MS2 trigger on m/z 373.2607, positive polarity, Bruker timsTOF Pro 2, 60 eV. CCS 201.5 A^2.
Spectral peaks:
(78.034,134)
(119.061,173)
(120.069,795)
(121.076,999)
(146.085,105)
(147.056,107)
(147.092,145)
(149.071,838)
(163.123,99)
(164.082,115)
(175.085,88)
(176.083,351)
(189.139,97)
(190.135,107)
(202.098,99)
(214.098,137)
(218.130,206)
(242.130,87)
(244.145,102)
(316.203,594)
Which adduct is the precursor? [M+H]+. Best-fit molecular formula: C21H32N4O2. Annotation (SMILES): CN1CCN(c2cc(C(=O)N3CC(C)(C)OC4(CCCC4)C3)ccn2)CC1. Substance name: 7,7-dimethyl-9-[2-(4-methylpiperazin-1-yl)pyridine-4-carbonyl]-6-oxa-9-azaspiro[4.5]decane.
